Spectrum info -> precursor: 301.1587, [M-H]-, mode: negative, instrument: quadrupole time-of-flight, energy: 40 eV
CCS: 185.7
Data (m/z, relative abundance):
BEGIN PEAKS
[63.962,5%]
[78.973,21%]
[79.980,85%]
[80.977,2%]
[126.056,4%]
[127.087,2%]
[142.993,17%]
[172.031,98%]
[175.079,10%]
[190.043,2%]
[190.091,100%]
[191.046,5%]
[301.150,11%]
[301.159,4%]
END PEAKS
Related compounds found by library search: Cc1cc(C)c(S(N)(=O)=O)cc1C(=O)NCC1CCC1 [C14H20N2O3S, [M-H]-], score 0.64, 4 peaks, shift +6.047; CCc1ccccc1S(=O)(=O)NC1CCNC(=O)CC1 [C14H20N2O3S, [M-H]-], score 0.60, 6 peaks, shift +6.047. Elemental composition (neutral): C14H26N2O3S. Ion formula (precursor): C14H25N2O3S-. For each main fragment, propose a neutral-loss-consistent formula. 190.091 C8H16NO2S-; 172.031 C6H8N2O2S-; 142.993 C4H3N2O2S-; 79.980 H2NO2S-; 78.973 HNO2S-. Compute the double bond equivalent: 3. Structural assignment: CCN1CC(NS(=O)(=O)CCC2CCCCC2)CC1=O. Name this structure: 2-cyclohexyl-N-(1-ethyl-5-oxopyrrolidin-3-yl)ethane-1-sulfonamide.
